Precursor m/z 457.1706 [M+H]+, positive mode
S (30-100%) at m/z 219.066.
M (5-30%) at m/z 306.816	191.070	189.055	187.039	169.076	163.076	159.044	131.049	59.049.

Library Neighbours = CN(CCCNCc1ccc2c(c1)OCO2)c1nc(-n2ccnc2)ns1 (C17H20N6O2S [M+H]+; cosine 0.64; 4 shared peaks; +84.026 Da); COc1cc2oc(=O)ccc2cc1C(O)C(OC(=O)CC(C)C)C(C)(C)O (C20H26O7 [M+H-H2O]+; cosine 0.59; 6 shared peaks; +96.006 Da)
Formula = C21H28O11
Class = Fatty acyl glycosides
Smiles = COc1cc2oc(=O)ccc2cc1C(OC1OC(CO)C(O)C(O)C1O)C(O)C(C)(C)O
Instrument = Orbitrap ID-X
Collision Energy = 60% (normalized)
